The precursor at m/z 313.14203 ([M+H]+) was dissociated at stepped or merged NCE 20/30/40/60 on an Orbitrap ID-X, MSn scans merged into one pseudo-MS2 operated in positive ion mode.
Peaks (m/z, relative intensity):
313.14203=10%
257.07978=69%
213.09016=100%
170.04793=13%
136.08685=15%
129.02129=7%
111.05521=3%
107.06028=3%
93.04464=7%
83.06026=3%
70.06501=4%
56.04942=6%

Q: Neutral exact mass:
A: 312.1353
Q: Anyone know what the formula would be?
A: C14H21ClN4O2
Q: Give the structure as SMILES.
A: c1(Cl)cc(N2CCN(C(=O)OC(C)(C)C)CC2)nc(C)n1
